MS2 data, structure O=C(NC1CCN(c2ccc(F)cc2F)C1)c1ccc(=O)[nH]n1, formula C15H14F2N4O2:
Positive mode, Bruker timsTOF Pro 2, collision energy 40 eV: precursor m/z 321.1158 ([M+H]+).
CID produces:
{123.0197 0.11 C5H3N2O2+ / 140.0312 0.87 C7H4F2N+ / 142.0469 0.46 C7H6F2N+ / 154.0471 0.08 C8H6F2N+ / 180.0624 0.12 C10H8F2N+ / 182.0781 1.00 C10H10F2N+}
Ion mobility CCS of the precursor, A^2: 172.0
